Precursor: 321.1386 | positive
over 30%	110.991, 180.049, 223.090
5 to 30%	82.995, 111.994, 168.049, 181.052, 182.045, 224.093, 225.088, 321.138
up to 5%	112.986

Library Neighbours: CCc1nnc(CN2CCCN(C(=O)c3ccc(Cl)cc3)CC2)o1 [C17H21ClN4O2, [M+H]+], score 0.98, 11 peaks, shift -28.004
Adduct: [M+H]+
Candidate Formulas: C15H26ClO3P (+1.6 ppm), C15H20N4O2S (+2.0 ppm), C15H17FN4O3 (+8.9 ppm), C12H22Cl2N6 (+9.4 ppm); 47 CHNOPSFCl formulas within 10 ppm
Formula: C15H20N4O2S
Fragments: 223.090 C11H15N2OS+; 180.049 C9H10NOS+; 168.049 C8H10NOS+; 110.991 C5H3OS+; 82.995 C4H3S+
Smiles: CCc1nnc(CN2CCCN(C(=O)c3ccsc3)CC2)o1
Instrument: Bruker timsTOF Pro 2
Collision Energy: 20/40/60 eV combined
Ccs: 172.7
